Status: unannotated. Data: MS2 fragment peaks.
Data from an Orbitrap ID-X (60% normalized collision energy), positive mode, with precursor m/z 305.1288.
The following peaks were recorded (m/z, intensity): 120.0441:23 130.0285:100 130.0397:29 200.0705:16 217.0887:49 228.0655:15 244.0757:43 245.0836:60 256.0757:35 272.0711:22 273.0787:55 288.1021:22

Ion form [M+H]+; neutral M computed as 305.1288 - 1.0073 = 304.1215.
My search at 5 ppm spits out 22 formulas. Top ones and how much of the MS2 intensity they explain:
C8H21FN4O5S -0.5 ppm, 67%
C10H18FN6O2P +0.8 ppm, 69%
C19H16N2O2 +1.1 ppm, 78%
C11H20N4O4S +3.3 ppm, 69%
C9H22F2N4OS2 +4.0 ppm, 60%
best_formula=C19H16N2O2 ppm_error=+1.1 rdbe=13
Here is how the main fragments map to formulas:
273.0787 C18H11NO2+, loss of CH6N
256.0757 C18H10NO+, loss of CH7NO
245.0836 C17H11NO+, loss of C2H6NO
244.0757 C17H10NO+, loss of C2H7NO
217.0887 C16H11N+, loss of C3H6NO2
130.0285 C8H4NO+, loss of C11H13NO
120.0441 C7H6NO+, loss of C12H11NO
Portions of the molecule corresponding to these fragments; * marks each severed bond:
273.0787 *Oc1ccc(C=Nc2ccccc2C(*)=O)c2ccccc12
256.0757 *C(=O)c1ccccc1N=Cc1ccc(*)c2ccccc12
245.0836 *Oc1ccc(C=Nc2ccccc2*)c2ccccc12
244.0757 *Oc1ccc(C=Nc2ccccc2*)c2ccccc12
Compound: 2-{[(4-methoxy-1-naphthyl)methylene]amino}benzamide. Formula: C19H16N2O2. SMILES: COc1ccc(C=Nc2ccccc2C(N)=O)c2ccccc12.
Other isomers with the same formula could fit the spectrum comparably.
